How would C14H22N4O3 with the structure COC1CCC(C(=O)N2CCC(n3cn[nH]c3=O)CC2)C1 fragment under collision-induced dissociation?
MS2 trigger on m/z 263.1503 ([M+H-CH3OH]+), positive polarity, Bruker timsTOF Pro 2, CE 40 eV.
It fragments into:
65.0396=6% C5H5+|67.0546=77% C5H7+|84.0807=100% C5H10N+|86.0334=8% C2H4N3O+|95.0487=5% C6H7O+|124.0494=10% C5H6N3O+|
152.0821=16% C7H10N3O+|169.1089=100% C7H13N4O+|195.0894=6% C8H11N4O2+
Ion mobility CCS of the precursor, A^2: 156.2
